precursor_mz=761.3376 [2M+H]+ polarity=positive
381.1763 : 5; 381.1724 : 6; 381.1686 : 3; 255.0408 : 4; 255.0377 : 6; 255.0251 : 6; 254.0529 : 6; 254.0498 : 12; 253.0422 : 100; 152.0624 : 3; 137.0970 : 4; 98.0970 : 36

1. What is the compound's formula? C21H24N4OS
2. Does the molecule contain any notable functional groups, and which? amide, tertiary amine, benzene ring, piperidine, thiophene, pyrazole
3. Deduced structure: CN1CCC(N(C)C(=O)c2cn(-c3ccccc3)nc2-c2cccs2)CC1
4. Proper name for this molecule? N-methyl-N-(1-methylpiperidin-4-yl)-1-phenyl-3-(thiophen-2-yl)-1H-pyrazole-4-carboxamide
5. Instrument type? Bruker timsTOF Pro 2
6. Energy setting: 60 eV
7. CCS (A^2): 280.2
